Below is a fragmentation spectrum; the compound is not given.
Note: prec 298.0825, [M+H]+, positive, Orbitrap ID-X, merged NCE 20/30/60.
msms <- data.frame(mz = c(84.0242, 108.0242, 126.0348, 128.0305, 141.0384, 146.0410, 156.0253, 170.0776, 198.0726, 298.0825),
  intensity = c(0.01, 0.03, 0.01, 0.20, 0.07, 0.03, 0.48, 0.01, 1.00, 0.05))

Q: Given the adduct [M+H]+, what is the neutral mass? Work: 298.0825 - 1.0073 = 297.0752 Da.
Formula: C13H13F2N3OS, +1.6 ppm, RDBE 8 (one of 22 candidates at 5 ppm).
Key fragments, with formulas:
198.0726 C10H10F2NO+, loss of C3H4N2S
156.0253 C7H4F2NO+, loss of C6H10N2S
141.0384 C7H5F2N+, loss of C6H9N2OS
128.0305 C6H4F2N+, loss of C7H10N2OS
Fragments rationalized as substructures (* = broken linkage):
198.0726 *C(=O)c1cc(F)c(NCCC)c(F)c1
141.0384 *CNc1c(F)cc(*)cc1F
128.0305 *Nc1c(F)cc(*)cc1F
Solution: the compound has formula C13H13F2N3OS and SMILES c1c(C(=O)Nc2nccs2)cc(F)c(NCCC)c1F.
